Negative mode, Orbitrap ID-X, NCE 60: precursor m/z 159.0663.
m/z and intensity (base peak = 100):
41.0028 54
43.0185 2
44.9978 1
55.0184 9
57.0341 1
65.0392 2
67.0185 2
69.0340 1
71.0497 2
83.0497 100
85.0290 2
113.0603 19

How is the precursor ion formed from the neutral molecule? [M-H]-. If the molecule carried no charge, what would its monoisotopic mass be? 160.0736. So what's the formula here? C7H12O4. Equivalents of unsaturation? 2. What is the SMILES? OC(C)(C(=O)O)C1CCOC1.
